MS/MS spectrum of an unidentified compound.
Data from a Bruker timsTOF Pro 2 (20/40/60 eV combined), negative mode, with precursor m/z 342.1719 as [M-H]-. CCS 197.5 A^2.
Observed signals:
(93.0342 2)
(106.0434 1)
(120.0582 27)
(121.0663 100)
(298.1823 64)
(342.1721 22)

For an [M-H]- ion, the uncharged species has mass 342.1719 + 1.0073 = 343.1792 Da.
My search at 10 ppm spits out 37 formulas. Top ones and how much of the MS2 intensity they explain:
C13H25N7O2S +0.4 ppm, 98%
C20H25NO4 +2.4 ppm, 98%
C14H26N5O3P +5.4 ppm, 67%
Fragment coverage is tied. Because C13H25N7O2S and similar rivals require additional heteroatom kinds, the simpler C20H25NO4 is chosen (+2.4 ppm; RDBE 9).
Fragment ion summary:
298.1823 C19H24NO2-, loss of carbon dioxide (CO2)
121.0663 C8H9O-, loss of C12H15NO3
120.0582 C8H8O-, loss of C12H16NO3
Fragmentation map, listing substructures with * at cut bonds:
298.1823 *c1oc(CN2CCC(Oc3cc(C)ccc3C)CC2)cc1C
121.0663 *Oc1cc(C)ccc1C
120.0582 *Oc1cc(C)ccc1C
With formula C20H25NO4, the structure that explains the spectrum is C(c1cc(C)c(C(=O)O)o1)N1CCC(Oc2cc(C)ccc2C)CC1.
